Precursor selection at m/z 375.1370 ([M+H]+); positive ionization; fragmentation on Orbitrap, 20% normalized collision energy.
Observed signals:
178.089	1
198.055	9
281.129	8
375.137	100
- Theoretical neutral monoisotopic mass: 374.1300
- What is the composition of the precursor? C19H23N2O4S+
- Major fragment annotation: 281.129 C17H17N2O2+; 198.055 C12H8NO2+
- Propose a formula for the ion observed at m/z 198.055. C12H8NO2+
- Fragment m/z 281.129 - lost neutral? C2H6O2S
- Molecular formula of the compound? C19H22N2O4S
- How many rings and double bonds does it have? 10
- Substructure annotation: amide, sulfone, benzene ring, pyridine, piperidine
- SMILES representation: CCS(=O)(=O)C1CCN(C(=O)c2cnccc2Oc2ccccc2)CC1
